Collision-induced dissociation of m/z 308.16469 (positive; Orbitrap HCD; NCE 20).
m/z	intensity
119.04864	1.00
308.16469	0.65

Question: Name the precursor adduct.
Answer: [M+H]+
Question: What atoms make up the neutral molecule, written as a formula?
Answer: C20H21NO2
Question: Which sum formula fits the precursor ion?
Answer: C20H22NO2+
Question: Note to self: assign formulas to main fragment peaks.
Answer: 119.04864 C8H7O+
Question: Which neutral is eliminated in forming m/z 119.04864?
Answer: C12H15NO
Question: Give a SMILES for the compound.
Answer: CC1=CC(C)(C)Nc2ccc(OC(=O)c3cccc(C)c3)cc21
